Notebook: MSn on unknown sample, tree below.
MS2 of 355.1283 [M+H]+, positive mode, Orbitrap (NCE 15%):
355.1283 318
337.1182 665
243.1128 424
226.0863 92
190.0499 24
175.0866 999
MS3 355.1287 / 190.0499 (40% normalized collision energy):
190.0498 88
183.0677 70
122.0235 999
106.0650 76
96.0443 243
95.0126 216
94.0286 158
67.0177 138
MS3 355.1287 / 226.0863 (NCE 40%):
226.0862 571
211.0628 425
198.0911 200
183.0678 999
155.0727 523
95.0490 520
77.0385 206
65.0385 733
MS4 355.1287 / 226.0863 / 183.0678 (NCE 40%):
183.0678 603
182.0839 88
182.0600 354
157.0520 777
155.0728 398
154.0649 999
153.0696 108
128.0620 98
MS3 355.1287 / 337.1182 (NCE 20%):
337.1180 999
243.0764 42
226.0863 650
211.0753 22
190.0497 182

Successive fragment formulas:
C19H19N2O5+, minus C9H11NO2 gives C10H8NO3+
C19H19N2O5+, minus C5H7NO3 gives C14H12NO2+, minus C2H3O gives C12H9NO+
C19H19N2O5+, minus H2O gives C19H17N2O4+
FORMULA	C19H18N2O5
SMILES	COc1ccc(C2=NN(C(=O)C3CC3C(=O)O)C(c3ccco3)C2)cc1
